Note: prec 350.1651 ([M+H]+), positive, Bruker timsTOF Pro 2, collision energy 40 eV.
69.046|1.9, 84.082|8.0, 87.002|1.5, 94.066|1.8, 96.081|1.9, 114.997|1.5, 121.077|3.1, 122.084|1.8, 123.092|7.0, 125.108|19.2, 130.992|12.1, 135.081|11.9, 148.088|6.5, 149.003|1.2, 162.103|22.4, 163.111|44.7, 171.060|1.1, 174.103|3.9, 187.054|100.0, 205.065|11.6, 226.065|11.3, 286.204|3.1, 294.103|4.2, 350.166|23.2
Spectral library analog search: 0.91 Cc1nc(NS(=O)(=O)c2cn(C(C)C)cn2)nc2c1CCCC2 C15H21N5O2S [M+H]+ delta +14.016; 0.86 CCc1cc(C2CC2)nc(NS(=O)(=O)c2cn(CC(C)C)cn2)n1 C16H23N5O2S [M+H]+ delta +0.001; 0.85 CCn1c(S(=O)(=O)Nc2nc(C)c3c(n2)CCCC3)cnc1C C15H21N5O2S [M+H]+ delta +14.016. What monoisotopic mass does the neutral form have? 349.1572. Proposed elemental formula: C16H23N5O2S. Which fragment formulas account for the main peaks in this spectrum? 294.103 C12H16N5O2S+; 226.065 C9H12N3O2S+; 162.103 C9H12N3+; 148.088 C8H10N3+; 130.992 C3H3N2O2S+; 125.108 C7H13N2+; 123.092 C7H11N2+; 121.077 C7H9N2+. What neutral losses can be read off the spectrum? C4H8 (butene) to 294.103. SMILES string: Cc1nc(NS(=O)(=O)c2cn(CC(C)C)cn2)nc2c1CCCC2. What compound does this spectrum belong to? N-(4-methyl-5,6,7,8-tetrahydroquinazolin-2-yl)-1-(2-methylpropyl)-1H-imidazole-4-sulfonamide.
